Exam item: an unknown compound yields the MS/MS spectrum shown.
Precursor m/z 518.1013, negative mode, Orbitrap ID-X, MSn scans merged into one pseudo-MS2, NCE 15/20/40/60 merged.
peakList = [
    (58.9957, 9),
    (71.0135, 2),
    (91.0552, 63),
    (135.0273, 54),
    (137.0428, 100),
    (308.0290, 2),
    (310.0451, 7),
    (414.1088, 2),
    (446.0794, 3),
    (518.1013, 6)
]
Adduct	[M-H]-
Formula	C29H26ClNO2S2
Smiles	O=C(O)CCSC(SCCc1ccccc1)c1ccc(C=Cc2ccnc3cc(Cl)ccc23)cc1
